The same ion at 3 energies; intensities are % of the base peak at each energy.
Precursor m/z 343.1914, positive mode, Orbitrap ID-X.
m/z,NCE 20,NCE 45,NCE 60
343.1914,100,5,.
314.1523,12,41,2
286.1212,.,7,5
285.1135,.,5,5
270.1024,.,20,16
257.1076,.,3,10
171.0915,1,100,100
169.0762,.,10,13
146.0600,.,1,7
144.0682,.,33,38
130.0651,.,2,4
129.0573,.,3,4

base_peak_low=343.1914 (C22H23N4+); base_peak_high=171.0915 (C11H11N2+)
Adduct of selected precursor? [M+H]+
Top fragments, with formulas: 314.1523 C20H18N4+, 270.1024 C18H12N3+, 171.0915 C11H11N2+, 169.0762 C11H9N2+, 144.0682 C9H8N2+
What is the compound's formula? C22H22N4
Translate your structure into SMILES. CCn1c(=NN=c2ccc3ccccc3n2CC)ccc2ccccc21
